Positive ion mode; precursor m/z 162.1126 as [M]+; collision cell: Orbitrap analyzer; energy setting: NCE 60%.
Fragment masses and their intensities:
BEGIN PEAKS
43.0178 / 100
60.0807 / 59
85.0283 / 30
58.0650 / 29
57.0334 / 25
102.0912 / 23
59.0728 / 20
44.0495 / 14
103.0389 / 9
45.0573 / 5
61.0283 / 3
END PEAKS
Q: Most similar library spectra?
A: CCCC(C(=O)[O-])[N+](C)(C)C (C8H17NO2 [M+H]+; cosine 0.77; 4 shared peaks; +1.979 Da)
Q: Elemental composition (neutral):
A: C7H16NO3+
Q: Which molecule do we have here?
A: L-carnitine
Q: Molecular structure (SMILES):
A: C[N+](C)(C)CC(O)CC(=O)O
Q: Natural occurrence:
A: Homo sapiens, Caenorhabditis elegans
